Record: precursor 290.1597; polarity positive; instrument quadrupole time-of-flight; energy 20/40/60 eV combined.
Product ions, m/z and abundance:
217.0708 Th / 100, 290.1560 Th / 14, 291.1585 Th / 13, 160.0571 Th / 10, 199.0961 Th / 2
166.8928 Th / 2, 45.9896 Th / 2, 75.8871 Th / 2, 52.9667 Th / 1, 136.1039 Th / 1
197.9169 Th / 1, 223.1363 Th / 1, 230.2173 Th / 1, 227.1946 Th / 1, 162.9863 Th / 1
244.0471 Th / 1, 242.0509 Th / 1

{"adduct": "[M+Na]+", "formula": "C12H21N5O2", "smiles": "N(C)(C)c1ncnc(OC)c1NC(=O)N(CC)CC"}
